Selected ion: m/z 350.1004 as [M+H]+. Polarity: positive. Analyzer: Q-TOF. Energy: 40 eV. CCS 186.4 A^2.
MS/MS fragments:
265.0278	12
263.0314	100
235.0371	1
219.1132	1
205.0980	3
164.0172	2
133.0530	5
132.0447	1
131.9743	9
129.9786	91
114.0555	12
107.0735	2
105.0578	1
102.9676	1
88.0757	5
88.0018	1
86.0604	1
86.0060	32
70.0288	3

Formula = C16H19N3O2S2
Smiles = Cc1csc(Sc2ccc(NC(=O)N3CCOCC3)c(C)c2)n1
